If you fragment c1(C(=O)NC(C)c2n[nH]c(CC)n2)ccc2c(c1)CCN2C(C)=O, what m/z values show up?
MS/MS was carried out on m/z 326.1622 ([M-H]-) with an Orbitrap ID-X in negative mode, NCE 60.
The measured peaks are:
LARGE:
41.9981 [CNO-] 122.0718 [C6H8N3-]
MEDIUM:
96.0562 [C4H6N3-] 107.0483 [C5H5N3-]
SMALL:
139.0381 184.0148
